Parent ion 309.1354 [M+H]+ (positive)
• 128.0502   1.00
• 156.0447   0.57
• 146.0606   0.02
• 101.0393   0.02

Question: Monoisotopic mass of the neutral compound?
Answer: 308.1273
Question: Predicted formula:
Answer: C17H16N4O2
Question: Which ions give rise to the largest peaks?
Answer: 156.0447 C10H6NO+, 128.0502 C9H6N+
Question: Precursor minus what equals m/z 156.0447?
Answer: C7H11N3O
Question: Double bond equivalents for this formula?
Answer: 12
Question: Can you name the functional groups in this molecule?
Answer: amide; benzene ring; pyridine; pyrrolidine
Question: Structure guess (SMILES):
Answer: Cc1nc(C2CCCN2C(=O)c2cncc3ccccc23)no1
Question: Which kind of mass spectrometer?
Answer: Bruker timsTOF Pro 2
Question: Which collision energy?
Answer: 40 eV
Question: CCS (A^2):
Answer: 171.9
